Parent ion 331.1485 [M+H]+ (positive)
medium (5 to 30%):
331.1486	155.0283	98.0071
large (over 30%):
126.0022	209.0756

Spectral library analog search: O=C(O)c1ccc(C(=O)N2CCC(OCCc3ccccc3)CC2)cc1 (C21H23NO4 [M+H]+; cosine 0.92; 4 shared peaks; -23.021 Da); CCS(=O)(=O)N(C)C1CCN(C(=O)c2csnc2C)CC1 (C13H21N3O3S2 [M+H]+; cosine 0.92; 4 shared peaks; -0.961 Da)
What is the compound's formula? C18H22N2O2S
Groups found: amide; benzene ring; piperidine; thiazole
Please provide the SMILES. Cc1ccc(C)c(OC2CCN(C(=O)c3csc(C)n3)CC2)c1
Instrument: Bruker timsTOF Pro 2
Collision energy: stepped 20/40/60 eV
CCS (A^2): 183.5
